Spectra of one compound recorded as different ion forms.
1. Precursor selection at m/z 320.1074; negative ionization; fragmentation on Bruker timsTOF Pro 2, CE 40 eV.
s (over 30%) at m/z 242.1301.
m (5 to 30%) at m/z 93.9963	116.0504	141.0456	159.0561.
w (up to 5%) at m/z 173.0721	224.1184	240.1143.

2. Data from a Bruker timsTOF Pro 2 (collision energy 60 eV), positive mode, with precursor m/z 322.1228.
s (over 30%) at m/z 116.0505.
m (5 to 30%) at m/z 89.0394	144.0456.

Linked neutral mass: 321.1147 from 320.1074 as [M-H]-; 321.1155 from 322.1228 as [M+H]+
Formula: C15H19N3O3S
Fragments: from the [M-H]- precursor, 242.1301 C14H16N3O-; 159.0561 C9H7N2O-; 141.0456 C9H5N2-; 116.0504 C8H6N-; 93.9963 CH4NO2S-
Smiles: CS(=O)(=O)N1CCCC1CNC(=O)c1cccc2cc[nH]c12
